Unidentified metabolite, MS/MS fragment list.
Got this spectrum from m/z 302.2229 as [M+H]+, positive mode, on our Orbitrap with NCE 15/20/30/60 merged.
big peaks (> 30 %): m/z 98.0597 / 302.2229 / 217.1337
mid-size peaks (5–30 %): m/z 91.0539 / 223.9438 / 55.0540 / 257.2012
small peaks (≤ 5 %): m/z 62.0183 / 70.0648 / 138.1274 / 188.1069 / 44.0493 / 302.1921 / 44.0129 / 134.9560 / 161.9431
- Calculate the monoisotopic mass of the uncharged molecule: 301.2154
- Parent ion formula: C18H28N3O+
- Annotate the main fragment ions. 257.2012 C17H25N2+; 217.1337 C13H17N2O+; 98.0597 C5H8NO+; 91.0539 C7H7+; 55.0540 C4H7+
- Which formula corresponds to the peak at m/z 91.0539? C7H7+
- What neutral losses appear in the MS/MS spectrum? CH3NO (formamide (or NH3 + CO)) to 257.2012, C5H11N (piperidine) to 217.1337
- Hallmark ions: 91.0539 = benzyl/tropylium
- Chemical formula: C18H27N3O
- Degree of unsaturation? 7
- What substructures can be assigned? amide, tertiary amine, benzene ring, piperidine
- Molecular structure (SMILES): c1cccc(CN2CCC(C(N)=O)(N3CCCCC3)CC2)c1
